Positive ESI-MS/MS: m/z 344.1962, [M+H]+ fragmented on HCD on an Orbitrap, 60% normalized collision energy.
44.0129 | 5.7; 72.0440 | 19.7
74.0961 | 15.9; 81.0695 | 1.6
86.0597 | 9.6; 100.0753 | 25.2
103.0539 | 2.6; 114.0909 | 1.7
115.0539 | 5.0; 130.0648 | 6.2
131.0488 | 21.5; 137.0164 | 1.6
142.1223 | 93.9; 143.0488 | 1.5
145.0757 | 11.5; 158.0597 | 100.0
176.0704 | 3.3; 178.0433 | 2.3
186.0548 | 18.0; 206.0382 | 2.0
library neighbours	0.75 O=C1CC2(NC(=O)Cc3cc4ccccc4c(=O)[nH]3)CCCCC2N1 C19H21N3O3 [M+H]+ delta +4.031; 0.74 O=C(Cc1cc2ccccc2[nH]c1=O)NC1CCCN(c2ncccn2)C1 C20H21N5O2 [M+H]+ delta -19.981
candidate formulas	C16H29ClF3NO (-0.2 ppm), C19H25N3O3 (-1.9 ppm), C12H30FN5OS2 (+3.9 ppm), C13H30ClN3O5 (+4.4 ppm); 20 CHNOPSFCl formulas within 5 ppm
formula	C19H25N3O3
smiles	CCN(CC)C(=O)CCCNC(=O)Cc1cc2ccccc2c(=O)[nH]1
